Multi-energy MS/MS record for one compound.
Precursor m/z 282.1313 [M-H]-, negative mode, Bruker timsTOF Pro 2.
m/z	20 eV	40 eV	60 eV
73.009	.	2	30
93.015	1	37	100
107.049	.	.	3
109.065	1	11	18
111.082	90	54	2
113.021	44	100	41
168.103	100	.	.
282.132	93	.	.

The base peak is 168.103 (C9H14NO2-) when the collision energy is low and 93.015 (C6H2F-) when it is high.
1. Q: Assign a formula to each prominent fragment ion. 168.103 C9H14NO2-; 113.021 C6H3F2-; 111.082 C7H11O-; 109.065 C7H9O-; 93.015 C6H2F-
2. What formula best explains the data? C15H19F2NO2
3. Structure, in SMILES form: CC1(CNC(=O)c2cccc(F)c2F)CCCCC1O
